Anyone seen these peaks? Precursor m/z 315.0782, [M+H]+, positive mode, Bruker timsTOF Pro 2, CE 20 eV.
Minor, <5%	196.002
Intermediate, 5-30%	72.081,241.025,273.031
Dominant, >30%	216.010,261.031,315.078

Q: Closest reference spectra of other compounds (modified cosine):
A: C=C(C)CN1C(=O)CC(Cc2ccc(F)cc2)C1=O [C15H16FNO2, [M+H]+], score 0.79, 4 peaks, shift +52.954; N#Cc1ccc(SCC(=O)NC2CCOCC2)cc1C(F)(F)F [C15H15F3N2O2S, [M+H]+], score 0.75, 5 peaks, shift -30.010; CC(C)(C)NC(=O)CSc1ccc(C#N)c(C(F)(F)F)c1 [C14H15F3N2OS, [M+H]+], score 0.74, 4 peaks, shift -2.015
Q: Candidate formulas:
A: C8H13ClF2N6O3 (+1.1 ppm), C10H19ClN2O5S (+1.9 ppm), C14H13F3N2OS (+2.7 ppm), C12H17ClF2O5 (-7.4 ppm); 72 CHNOPSFCl formulas within 10 ppm
Q: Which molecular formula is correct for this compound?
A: C14H13F3N2OS
Q: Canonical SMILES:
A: N#Cc1ccc(SCC(=O)NCC2CC2)cc1C(F)(F)F
Q: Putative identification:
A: 2-{[4-cyano-3-(trifluoromethyl)phenyl]sulfanyl}-N-(cyclopropylmethyl)acetamide
